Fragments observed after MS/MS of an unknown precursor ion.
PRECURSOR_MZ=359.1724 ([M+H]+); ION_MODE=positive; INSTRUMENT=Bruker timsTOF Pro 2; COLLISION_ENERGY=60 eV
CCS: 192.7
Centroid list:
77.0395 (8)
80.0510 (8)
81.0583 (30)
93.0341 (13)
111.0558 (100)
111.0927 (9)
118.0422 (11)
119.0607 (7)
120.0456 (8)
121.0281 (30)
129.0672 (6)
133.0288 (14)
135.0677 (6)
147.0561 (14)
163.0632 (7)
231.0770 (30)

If [M+H]+ is correct, the neutral compound is 359.1724 - 1.0073 = 358.1651 Da.
Searched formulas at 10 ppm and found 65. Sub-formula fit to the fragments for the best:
C11H22N10O2S +0.9 ppm, 100%
C18H22N4O4 +2.8 ppm, 100%
C16H19FN8O -4.1 ppm, 98%
C13H23ClN8O2 +5.2 ppm, 100%
C12H23N8O3P +5.7 ppm, 100%
Rather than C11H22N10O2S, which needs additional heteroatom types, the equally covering C18H22N4O4 is selected (+2.8 ppm, RDBE 10).
Proposed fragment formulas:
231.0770 C12H11N2O3+, loss of C6H12N2O
133.0288 C8H5O2+, loss of C10H18N4O2
121.0281 C7H5O2+, loss of C11H18N4O2
111.0558 C5H7N2O+, loss of C13H16N2O3
81.0583 C5H7N+, loss of C13H16N3O4
Spectrum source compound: CCc1nc(COc2ccc(C(=O)N3CCNC(=O)CC3C)cc2)no1, C18H22N4O4.
